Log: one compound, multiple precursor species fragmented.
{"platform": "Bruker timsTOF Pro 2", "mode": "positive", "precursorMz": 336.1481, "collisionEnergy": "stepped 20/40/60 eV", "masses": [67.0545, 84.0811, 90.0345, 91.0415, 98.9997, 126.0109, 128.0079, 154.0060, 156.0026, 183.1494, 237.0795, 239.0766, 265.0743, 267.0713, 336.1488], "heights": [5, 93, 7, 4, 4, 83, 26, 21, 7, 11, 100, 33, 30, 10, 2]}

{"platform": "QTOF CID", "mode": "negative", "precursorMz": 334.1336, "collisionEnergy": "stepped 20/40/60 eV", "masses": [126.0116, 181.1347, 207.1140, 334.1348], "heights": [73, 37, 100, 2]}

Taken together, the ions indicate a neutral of 335.1408 from 336.1481 as [M+H]+, 335.1409 from 334.1336 as [M-H]-.
Suggest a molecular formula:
C17H22ClN3O2
Product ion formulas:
from the [M-H]- precursor, 207.1140 C11H15N2O2-, 181.1347 C10H17N2O-, 126.0116 C6H5ClN-
Structural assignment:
O=C(Cc1ccc(Cl)cn1)NC1(C(=O)NCC2CC2)CCCC1
